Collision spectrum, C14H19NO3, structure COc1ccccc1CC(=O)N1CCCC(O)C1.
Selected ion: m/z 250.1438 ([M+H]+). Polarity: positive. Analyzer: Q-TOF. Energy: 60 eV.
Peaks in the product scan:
large [over 30%]: 91.055 | medium [5 to 30%]: 65.039,84.081 | small [up to 5%]: 77.038,121.066
CCS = 154.1
